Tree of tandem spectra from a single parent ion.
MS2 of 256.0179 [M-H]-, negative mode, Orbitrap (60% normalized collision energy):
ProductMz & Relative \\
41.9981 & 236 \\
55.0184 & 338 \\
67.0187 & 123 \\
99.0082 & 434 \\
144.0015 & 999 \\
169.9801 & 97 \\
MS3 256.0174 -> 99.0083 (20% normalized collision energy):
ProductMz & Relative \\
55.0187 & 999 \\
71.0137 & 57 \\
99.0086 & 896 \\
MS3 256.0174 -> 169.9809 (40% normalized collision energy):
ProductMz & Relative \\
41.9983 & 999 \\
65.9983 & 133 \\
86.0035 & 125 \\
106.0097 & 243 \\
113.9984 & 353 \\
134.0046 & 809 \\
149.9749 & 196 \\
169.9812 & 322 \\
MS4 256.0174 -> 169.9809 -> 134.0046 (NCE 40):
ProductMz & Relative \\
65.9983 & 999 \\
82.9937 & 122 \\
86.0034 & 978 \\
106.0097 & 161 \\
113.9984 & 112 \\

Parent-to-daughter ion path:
C11H8ClFNO3- -(C7H5ClFN)-> C4H3O3-
C11H8ClFNO3- -(C4H6O2)-> C7H2ClFNO- -(ClH)-> C7HFNO-
1. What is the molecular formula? C11H9ClFNO3
2. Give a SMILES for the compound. O=C(O)C1CC(=O)N(c2ccc(Cl)c(F)c2)C1
